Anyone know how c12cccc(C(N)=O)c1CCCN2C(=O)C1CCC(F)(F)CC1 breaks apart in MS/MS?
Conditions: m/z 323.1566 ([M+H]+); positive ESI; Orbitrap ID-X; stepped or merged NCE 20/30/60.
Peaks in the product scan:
79.0539 18 C6H7+
95.0488 3 C6H7O+
99.0602 35 C6H8F+
106.0648 27 C7H8N+
132.0805 4 C9H10N+
134.0961 25 C9H12N+
160.0753 8 C10H10NO+
175.0502 3 C9H7N2O2+
177.1017 11 C10H13N2O+
188.1070 7 C12H14NO+
203.0812 4 C11H11N2O2+
231.1126 4 C13H15N2O2+
260.1441 5 C16H19FNO+
303.1503 100 C17H20FN2O2+
323.1567 7 C17H21F2N2O2+
